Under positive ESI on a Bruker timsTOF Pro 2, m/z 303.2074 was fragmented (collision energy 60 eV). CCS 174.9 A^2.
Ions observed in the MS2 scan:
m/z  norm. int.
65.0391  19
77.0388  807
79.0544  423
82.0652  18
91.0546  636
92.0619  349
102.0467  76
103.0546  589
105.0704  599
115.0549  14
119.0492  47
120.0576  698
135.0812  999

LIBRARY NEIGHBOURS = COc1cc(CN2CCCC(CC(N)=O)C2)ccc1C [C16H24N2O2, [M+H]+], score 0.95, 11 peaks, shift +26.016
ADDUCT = [M+H]+
FORMULA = C18H26N2O2
FRAGMENTS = 135.0812 C9H11O+, 120.0576 C8H8O+, 77.0388 C6H5+
RDBE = 7
SMILES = COc1cc(CN2CCC(NC(=O)C3CC3)CC2)ccc1C
